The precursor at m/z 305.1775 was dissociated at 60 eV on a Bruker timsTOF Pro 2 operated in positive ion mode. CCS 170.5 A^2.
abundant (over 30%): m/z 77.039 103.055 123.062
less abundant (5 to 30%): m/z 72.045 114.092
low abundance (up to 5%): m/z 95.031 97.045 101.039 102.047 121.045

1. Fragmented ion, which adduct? [M+H]+
2. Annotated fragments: 123.062 C8H8F+, 114.092 C6H12NO+, 97.045 C6H6F+, 77.039 C6H5+, 72.045 C3H6NO+
3. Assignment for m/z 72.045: C3H6NO+
4. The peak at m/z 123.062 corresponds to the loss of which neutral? C8H14N4O
5. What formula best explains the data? C16H21FN4O
6. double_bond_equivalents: 8
7. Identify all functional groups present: amide, benzene ring, aryl fluoride
8. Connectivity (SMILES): CCN(C(=O)CCCn1cncn1)C(C)c1ccc(F)cc1
